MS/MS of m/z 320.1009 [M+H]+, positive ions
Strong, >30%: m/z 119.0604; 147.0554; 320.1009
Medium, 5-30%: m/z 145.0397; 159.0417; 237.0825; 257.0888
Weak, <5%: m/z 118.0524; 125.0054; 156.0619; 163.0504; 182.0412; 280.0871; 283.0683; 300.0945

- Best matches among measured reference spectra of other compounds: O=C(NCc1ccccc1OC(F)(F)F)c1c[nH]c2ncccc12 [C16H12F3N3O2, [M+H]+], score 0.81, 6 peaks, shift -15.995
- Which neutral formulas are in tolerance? C16H12F3N3O (+1.2 ppm), C11H10FN9O2 (-1.6 ppm), C12H14N7O2P (-3.2 ppm); 32 CHNOPSFCl formulas within 5 ppm
- Formula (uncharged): C16H12F3N3O
- What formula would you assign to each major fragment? 159.0417 C8H6F3+; 156.0619 C8H8F2N+; 147.0554 C8H7N2O+; 145.0397 C8H5N2O+; 119.0604 C7H7N2+
- Record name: N-{[3-(TRIFLUOROMETHYL)PHENYL]METHYL}-1H-PYRROLO[2,3-B]PYRIDINE-3-CARBOXAMIDE
- Assigned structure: O=C(NCc1cccc(C(F)(F)F)c1)c1c[nH]c2ncccc12
- MS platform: Orbitrap ID-X
- Which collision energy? 45% (normalized)
